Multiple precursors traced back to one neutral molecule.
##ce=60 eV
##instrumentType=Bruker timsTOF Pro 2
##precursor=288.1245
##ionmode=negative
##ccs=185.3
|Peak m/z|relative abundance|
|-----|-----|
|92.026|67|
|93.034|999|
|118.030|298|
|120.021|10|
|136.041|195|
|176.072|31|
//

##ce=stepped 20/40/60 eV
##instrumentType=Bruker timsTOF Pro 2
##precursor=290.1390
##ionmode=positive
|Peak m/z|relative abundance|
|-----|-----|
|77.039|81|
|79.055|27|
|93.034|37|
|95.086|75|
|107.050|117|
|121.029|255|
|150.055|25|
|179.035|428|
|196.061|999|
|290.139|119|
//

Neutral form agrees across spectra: 289.1318 from 288.1245 as [M-H]-, 289.1317 from 290.1390 as [M+H]+.
FORMULA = C16H19NO4
FRAGMENTS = from the [M+H]+ precursor, 196.061 C9H10NO4+, 179.035 C9H7O4+, 121.029 C7H5O2+, 107.050 C7H7O+, 77.039 C6H5+
SMILES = CC1(NC(=O)c2ccc(OCC(=O)O)cc2)CC=CCC1
